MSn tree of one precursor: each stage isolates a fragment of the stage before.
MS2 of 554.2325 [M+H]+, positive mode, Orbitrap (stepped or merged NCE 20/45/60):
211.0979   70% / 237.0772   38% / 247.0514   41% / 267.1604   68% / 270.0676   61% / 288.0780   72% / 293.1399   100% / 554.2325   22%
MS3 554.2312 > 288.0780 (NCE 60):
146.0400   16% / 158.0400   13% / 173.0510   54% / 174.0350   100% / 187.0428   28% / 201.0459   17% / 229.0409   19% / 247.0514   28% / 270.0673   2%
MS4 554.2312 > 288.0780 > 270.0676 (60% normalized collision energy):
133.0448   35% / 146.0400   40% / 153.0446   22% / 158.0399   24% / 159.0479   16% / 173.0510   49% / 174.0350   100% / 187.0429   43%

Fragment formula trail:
C30H29FN7O3+ -(C16H18N4)-> C14H11FN3O3+ -(H2O)-> C14H9FN3O2+
Formula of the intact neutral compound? C30H28FN7O3
Name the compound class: Organic oxygen compounds > Organooxygen compounds > Ethers
Identify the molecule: Rebastinib
Tentative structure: CNC(=O)c1cc(Oc2ccc(NC(=O)Nc3cc(C(C)(C)C)nn3-c3ccc4ncccc4c3)c(F)c2)ccn1
